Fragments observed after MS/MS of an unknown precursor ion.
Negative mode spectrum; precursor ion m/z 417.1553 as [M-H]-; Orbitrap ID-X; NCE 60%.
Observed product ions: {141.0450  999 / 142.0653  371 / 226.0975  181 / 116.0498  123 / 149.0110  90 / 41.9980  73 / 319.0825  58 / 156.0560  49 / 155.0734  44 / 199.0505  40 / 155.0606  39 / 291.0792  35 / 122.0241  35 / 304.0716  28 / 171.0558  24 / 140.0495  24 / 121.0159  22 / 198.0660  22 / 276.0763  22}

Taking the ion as [M-H]-, the neutral mass is 417.1553 + 1.0073 = 418.1626 Da.
Q: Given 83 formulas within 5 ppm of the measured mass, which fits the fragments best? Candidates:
C16H19FN10O3 0.0 ppm, 98%
C18H22F4N4O3 -0.5 ppm, 94%
C17H23N8O3P -1.2 ppm, 96%
C18H23ClN8O2 -1.6 ppm, 98%
C23H22N4O4 -3.7 ppm, 98%
Parsimony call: C23H22N4O4 (-3.7 ppm, RDBE 15) beats C16H19FN10O3, which covers the fragments equally but needs more heteroatom kinds.
Main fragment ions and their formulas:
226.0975 C13H12N3O-, loss of C10H9NO3
142.0653 C10H8N-, loss of C13H13N3O4
141.0450 C9H5N2-, loss of C14H16N2O4
116.0498 C8H6N-, loss of C15H15N3O4
41.9980 CNO-, loss of C22H21N3O3; cyanate
Fragmentation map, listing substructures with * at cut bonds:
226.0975 *n1c(-c2nnc(CCC)o2)cc2ccccc21
116.0498 *c1cc2ccccc2n1*
The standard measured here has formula C23H22N4O4 and structure c1(-c2nnc(CCC)o2)cc2ccccc2n1CC(=O)Nc1ccc2c(c1)OCCO2.
